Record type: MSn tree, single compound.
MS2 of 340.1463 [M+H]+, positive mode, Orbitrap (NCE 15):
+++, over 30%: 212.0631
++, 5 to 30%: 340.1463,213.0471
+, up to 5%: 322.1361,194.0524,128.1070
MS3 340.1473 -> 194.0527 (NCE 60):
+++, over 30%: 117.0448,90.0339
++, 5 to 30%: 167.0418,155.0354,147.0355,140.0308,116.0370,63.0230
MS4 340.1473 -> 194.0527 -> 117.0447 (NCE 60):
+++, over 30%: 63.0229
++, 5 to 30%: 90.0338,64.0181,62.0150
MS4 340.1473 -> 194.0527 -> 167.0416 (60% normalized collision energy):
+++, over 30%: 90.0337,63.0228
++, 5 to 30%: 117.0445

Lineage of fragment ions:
C16H20F2N3O3+ -(C7H14O3)-> C9H6F2N3+ -(C2HF2N)-> C7H5N2+
C16H20F2N3O3+ -(C7H14O3)-> C9H6F2N3+ -(CHN)-> C8H5F2N2+
Elemental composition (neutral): C16H19F2N3O3. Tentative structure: O=C(NC1(CCO)CCOCC1)c1cccc2[nH]c(C(F)F)nc12. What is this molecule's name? 2-(difluoromethyl)-N-[4-(2-hydroxyethyl)oxan-4-yl]-1H-1,3-benzodiazole-4-carboxamide.
